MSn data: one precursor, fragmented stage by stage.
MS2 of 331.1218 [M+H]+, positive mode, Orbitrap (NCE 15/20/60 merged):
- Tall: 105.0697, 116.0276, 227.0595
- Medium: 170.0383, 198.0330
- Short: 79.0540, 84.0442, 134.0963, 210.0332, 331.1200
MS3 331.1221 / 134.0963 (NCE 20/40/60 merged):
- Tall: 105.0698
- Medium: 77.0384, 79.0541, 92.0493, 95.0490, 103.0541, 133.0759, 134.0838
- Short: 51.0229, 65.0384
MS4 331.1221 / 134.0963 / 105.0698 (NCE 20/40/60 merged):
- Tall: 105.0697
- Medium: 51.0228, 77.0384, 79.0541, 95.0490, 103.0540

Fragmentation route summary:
C16H19N4O2S+, minus C7H7N3O2S gives C9H12N+, minus CH3N gives C8H9+
- Determine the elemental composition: C16H18N4O2S
- In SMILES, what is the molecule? C(=O)(Nc1nnc(C)s1)C1CC(=O)N(C(C)c2ccccc2)C1
